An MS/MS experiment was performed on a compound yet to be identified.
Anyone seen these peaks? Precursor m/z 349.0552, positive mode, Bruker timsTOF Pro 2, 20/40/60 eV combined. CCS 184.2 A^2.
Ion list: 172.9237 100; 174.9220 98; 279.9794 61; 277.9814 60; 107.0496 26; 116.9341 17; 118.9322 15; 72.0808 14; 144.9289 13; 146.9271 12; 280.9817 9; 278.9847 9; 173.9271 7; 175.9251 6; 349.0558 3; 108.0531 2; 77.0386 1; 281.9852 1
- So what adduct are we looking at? [M+H]+
- Formula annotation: C16H17BrN2O2
- Molecular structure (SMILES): O=C(Nc1ccc(CN2CCCC2)cc1)c1coc(Br)c1
- What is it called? 5-bromo-N-{4-[(pyrrolidin-1-yl)methyl]phenyl}furan-3-carboxamide
